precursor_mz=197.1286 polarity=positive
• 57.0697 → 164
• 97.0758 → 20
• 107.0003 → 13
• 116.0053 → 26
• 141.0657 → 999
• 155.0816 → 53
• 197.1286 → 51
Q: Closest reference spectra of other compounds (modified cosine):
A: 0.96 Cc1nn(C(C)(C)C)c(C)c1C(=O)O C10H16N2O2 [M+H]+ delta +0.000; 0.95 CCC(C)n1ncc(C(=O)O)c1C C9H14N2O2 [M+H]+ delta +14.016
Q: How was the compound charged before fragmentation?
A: [M+H]+
Q: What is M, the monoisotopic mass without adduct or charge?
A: 196.1212
Q: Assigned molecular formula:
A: C10H16N2O2
Q: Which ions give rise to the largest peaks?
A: 155.0816 C7H11N2O2+, 141.0657 C6H9N2O2+, 57.0697 C4H9+
Q: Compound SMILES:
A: CCc1c(C(=O)O)cnn1C(C)(C)C
Q: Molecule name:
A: 1-tert-butyl-5-ethyl-1H-pyrazole-4-carboxylic acid
Q: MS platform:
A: Orbitrap ID-X
Q: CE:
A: NCE 20%
